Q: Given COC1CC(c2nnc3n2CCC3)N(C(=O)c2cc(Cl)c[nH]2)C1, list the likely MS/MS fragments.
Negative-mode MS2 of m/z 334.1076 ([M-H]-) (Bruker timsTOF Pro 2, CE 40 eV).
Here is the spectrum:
+++ [> 30 %] at m/z 302.0820.
++ [5–30 %] at m/z 98.9878 / 99.9962 / 126.9829 / 127.9911 / 143.0016 / 175.0988 / 193.0175 / 334.1079.
+ [≤ 5 %] at m/z 275.0704 / 284.0714.
CCS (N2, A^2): 179.2
